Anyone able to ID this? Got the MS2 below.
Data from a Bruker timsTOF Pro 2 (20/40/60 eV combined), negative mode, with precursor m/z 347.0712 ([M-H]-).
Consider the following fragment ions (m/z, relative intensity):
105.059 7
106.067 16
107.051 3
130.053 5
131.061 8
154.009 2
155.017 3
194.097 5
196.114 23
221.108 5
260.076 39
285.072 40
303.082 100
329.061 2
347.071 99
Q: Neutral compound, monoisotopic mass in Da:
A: 348.0780
Q: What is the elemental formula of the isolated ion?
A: C16H15N2O5S-
Q: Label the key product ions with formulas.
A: 303.082 C15H15N2O3S-, 285.072 C15H13N2O2S-, 260.076 C14H14NO2S-, 131.061 C8H7N2-, 106.067 C7H8N-
Q: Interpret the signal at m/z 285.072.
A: C15H13N2O2S-
Q: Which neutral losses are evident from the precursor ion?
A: CO2 (carbon dioxide) to 303.082
Q: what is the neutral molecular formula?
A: C16H16N2O5S
Q: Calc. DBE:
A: 10
Q: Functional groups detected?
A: carboxylic acid, amide, aniline nitrogen, sulfonamide, benzene ring
Q: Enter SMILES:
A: Cc1cc(S(=O)(=O)Nc2cccc(C)c2C(N)=O)ccc1C(=O)O
